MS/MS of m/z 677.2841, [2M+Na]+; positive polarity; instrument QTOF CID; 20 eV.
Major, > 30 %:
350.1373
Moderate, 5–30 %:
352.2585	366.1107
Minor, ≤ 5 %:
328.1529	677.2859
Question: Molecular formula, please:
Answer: C19H21NO4
Question: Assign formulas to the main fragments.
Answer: 350.1373 C19H21NNaO4+
